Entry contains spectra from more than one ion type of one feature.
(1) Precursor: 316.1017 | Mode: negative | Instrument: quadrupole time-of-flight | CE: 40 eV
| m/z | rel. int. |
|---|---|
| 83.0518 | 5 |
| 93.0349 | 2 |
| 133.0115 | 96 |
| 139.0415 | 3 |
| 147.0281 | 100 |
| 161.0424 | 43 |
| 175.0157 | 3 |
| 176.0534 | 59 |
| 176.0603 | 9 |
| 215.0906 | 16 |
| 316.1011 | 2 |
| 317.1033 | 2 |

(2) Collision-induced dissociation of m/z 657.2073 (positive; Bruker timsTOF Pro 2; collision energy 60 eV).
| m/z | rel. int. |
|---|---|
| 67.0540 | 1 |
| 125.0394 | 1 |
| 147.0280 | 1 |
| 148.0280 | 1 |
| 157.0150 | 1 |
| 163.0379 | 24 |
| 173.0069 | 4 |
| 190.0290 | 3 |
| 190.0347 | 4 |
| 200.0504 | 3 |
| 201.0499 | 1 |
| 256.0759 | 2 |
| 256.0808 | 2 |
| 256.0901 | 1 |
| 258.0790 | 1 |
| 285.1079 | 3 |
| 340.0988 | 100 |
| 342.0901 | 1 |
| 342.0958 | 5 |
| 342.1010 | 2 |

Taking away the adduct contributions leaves 317.1090 from 316.1017 as [M-H]-; 317.1090 from 657.2073 as [2M+Na]+.
FORMULA	C17H19NO3S
FRAGMENTS	from the [2M+Na]+ precursor, 340.0988 C17H19NNaO3S+
NAME	rac-(1R,3S)-3-{[(1-benzothiophen-3-yl)methyl](methyl)carbamoyl}cyclopentane-1-carboxylic acid
SMILES	CN(Cc1csc2ccccc12)C(=O)C1CCC(C(=O)O)C1
